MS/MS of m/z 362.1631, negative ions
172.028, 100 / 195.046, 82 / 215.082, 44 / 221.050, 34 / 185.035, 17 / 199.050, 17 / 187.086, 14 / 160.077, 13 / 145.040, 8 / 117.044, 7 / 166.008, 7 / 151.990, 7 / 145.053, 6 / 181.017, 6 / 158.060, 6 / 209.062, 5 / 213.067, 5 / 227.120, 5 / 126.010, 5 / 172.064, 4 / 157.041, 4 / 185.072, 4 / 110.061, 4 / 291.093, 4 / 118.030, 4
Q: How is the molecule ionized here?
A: [M-H]-
Q: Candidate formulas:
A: C19H26ClN3O2 (-2.7 ppm), C10H27F2N7OS2 (+4.7 ppm), C11H27ClFN5O5 (+5.2 ppm), C11H28F2N5O2PS (+9.5 ppm); 56 CHNOPSFCl formulas within 10 ppm
Q: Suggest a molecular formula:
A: C19H26ClN3O2
Q: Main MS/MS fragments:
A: 215.082 C12H11N2O2-; 199.050 C11H7N2O2-; 187.086 C11H11N2O-; 166.008 C8H5ClNO-; 160.077 C10H10NO-
Q: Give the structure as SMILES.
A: CC(C)C(=O)Nc1ccc(Cl)c(C(=O)N(CC2CCCN2)C2CC2)c1
Q: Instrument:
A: Bruker timsTOF Pro 2
Q: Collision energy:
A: 60 eV
Q: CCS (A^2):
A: 187.2
